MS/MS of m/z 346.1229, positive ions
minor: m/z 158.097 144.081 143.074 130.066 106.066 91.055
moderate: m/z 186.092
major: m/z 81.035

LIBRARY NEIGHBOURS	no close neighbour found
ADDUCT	[M+H]+
FORMULA	C17H19N3O3S
FRAGMENTS	186.092 C12H12NO+; 158.097 C11H12N+; 144.081 C10H10N+; 143.074 C10H9N+; 81.035 C5H5O+
RDBE	10
SMILES	Cc1ccc(N(Cc2ccco2)S(=O)(=O)c2cn(C)c(C)n2)cc1
INSTRUMENT	Bruker timsTOF Pro 2
COLLISION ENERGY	60 eV
CCS	176.9
